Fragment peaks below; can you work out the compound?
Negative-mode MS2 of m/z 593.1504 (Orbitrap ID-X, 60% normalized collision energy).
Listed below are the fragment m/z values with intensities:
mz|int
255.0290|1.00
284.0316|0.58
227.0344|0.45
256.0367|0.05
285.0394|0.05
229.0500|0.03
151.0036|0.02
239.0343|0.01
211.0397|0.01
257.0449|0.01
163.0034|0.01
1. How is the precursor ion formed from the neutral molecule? [M-H]-
2. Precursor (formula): C27H29O15-
3. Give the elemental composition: C27H30O15
4. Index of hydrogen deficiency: 13
5. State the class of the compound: Phenylpropanoids and polyketides > Flavonoids > Flavonoid glycosides
6. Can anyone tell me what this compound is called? kaempferol 3-neohesperidoside
7. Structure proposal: CC1OC(OC2C(Oc3c(-c4ccc(O)cc4)oc4cc(O)cc(O)c4c3=O)OC(CO)C(O)C2O)C(O)C(O)C1O
8. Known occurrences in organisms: Ginkgo biloba, Clitoria ternatea and others
